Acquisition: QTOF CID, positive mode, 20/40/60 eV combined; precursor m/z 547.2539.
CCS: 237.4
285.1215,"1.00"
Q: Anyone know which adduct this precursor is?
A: [2M+Na]+
Q: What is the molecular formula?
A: C14H18N2O3
